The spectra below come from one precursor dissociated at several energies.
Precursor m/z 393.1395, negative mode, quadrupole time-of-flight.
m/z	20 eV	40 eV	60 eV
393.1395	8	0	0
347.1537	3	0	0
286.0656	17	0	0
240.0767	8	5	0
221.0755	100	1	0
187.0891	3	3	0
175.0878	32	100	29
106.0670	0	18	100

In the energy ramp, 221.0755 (C11H13N2OS-) starts as the base peak and 106.0670 (C7H8N-) ends as it.
Question: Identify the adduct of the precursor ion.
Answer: [M-H]-
Question: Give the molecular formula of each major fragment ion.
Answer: 286.0656 C14H12N3O2S-, 221.0755 C11H13N2OS-, 175.0878 C10H11N2O-, 106.0670 C7H8N-
Question: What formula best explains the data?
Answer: C21H22N4O2S
Question: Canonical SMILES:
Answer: c1c(CC(=O)N2CSCC2C(=O)Nc2cccc(C)c2)nc2c(C)cccn12
Question: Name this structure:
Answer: 3-(2-{8-methylimidazo[1,2-a]pyridin-2-yl}acetyl)-N-(3-methylphenyl)-1,3-thiazolidine-4-carboxamide
